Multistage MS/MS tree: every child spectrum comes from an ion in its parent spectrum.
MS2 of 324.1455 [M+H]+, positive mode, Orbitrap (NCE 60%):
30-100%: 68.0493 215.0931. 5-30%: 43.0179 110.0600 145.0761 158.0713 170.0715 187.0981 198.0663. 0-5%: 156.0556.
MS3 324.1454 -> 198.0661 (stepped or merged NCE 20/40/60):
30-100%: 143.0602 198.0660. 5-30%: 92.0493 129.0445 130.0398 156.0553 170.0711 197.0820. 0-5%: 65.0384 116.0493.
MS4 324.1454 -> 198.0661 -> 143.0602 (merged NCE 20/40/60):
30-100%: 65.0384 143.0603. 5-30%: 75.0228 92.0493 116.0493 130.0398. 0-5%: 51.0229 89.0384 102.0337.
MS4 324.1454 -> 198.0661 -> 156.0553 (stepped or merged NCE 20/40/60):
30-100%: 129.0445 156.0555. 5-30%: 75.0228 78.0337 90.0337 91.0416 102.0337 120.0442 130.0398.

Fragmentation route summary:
C17H18N5O2+ -(C6H10N2O)-> C11H8N3O+ -(C2HNO)-> C9H7N2+
C17H18N5O2+ -(C6H10N2O)-> C11H8N3O+ -(C2H2O)-> C9H6N3+
Formula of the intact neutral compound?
C17H17N5O2
Top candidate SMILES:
Cc1noc(C)c1CN1CC(O)=C(c2nc3ccccc3[nH]2)C1=N
